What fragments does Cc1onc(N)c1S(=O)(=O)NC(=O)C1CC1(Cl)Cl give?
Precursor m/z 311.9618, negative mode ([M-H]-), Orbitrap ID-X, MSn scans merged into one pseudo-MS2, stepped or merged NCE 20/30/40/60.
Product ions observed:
61.9705 / 69; 63.9624 / 34; 79.9811 / 68; 97.0407 / 34; 161.0026 / 28; 176.0135 / 99; 275.9849 / 61; 311.9615 / 100
